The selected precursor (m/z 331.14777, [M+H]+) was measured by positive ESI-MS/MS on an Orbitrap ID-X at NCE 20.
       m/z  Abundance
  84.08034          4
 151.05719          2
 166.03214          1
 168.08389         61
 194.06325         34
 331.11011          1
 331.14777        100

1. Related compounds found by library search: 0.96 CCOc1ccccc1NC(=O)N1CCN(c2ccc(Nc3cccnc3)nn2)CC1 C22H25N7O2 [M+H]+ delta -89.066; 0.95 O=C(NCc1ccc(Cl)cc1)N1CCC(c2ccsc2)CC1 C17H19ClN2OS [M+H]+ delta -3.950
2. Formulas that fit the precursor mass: C18H19F5 (-0.6 ppm), C18H22N2O2S (+0.9 ppm), C12H25Cl2FN4O (+4.7 ppm); 30 CHNOPSFCl formulas within 5 ppm
3. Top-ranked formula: C18H22N2O2S
4. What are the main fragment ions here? 194.06325 C10H12NOS+, 168.08389 C9H14NS+, 84.08034 C5H10N+
5. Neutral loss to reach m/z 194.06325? C8H11NO
6. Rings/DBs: 9
7. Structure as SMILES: C1CN(C(=O)Nc2ccc(OCC)cc2)CCC1c1cccs1
